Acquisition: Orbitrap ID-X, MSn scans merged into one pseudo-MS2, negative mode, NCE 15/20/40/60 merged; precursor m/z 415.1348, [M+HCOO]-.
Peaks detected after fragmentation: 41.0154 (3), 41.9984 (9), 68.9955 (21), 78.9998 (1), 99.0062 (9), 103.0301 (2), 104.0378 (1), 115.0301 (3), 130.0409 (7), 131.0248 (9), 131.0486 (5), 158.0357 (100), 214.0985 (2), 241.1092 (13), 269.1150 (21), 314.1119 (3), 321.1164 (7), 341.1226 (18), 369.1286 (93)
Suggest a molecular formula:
C15H17F3N6O2
Peak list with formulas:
369.1286 C15H16F3N6O2-; 269.1150 C13H13N6O-; 131.0248 C7H3N2O-; 68.9955 CF3-; 41.9984 CNO-
Exam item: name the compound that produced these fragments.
N-[4-(1H-1,2,3,4-tetrazol-1-yl)phenyl]-3-(2,2,2-trifluoroethoxy)piperidine-1-carboxamide
Write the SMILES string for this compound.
O=C(Nc1ccc(-n2cnnn2)cc1)N1CCCC(OCC(F)(F)F)C1
